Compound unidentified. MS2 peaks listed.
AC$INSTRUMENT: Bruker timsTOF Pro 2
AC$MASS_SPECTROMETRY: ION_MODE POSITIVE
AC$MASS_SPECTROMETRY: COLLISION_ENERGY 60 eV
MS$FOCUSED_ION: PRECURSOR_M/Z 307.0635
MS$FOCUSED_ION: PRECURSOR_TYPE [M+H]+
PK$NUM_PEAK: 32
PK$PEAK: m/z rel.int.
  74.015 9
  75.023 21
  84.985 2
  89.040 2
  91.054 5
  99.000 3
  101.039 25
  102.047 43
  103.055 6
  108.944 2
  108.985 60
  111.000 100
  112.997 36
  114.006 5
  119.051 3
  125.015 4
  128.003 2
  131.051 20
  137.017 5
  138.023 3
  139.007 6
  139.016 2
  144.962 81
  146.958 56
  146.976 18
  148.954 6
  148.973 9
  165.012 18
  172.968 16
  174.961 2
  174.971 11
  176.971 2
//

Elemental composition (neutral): C12H16Cl2N2O3. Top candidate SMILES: CCNC(=O)NCC(O)COc1cccc(Cl)c1Cl. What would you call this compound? 1-[3-(2,3-dichlorophenoxy)-2-hydroxypropyl]-3-ethylurea.
